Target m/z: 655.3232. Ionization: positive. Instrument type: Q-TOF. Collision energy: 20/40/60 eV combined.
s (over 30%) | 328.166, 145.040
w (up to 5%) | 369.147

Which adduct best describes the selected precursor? [2M+H]+. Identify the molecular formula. C18H21N3O3. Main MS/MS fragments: 328.166 C18H22N3O3+; 145.040 C8H5N2O+. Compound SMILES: COC(=O)C12CCCCC1CN(C(=O)c1cnn3ccccc13)C2.
